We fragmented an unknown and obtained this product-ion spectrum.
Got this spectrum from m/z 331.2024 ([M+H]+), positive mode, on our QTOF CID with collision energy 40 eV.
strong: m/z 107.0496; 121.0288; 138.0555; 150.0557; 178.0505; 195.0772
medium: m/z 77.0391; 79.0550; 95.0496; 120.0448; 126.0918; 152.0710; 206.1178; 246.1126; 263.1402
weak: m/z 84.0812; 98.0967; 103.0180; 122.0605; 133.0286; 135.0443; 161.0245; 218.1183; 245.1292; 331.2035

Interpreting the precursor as [M+H]+ gives M = 331.2024 - 1.0073, i.e. 330.1951 Da.
Formula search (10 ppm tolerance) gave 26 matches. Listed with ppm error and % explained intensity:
C12H26N8OS +0.3 ppm, 36%
C19H26N2O3 +2.4 ppm, 98%
C14H27ClN6O +5.0 ppm, 59%
C13H27N6O2P +5.5 ppm, 75%
C12H23FN8O2 +7.0 ppm, 74%
Highest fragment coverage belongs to C19H26N2O3, which deviates by +2.4 ppm and has RDBE 8.
Which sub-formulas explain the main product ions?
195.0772 C9H11N2O3+, loss of C10H16
178.0505 C9H8NO3+, loss of C10H19N
150.0557 C8H8NO2+, loss of C11H19NO
138.0555 C7H8NO2+, loss of C12H19NO
121.0288 C7H5O2+, loss of C12H22N2O
120.0448 C7H6NO+, loss of C12H21NO2
107.0496 C7H7O+, loss of C12H20N2O2
Assigned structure O=C(COc1ccc(C(=O)NC2CCCC2)cc1)NC1CCCC1; molecular formula C19H26N2O3.
